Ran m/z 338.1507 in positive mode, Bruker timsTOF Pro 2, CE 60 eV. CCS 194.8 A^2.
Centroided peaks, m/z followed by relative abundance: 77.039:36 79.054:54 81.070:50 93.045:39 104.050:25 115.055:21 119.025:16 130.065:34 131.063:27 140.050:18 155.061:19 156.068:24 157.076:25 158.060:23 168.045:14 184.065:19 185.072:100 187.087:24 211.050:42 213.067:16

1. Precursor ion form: [M+H]+
2. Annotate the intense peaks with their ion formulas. 185.072 C11H9N2O+, 81.070 C6H9+, 79.054 C6H7+
3. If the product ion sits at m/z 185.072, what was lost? C8H11NO2
4. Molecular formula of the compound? C19H19N3O3
5. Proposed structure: NC(=O)c1cccc(Oc2ccc(NC(=O)C3CC3C3CC3)cn2)c1
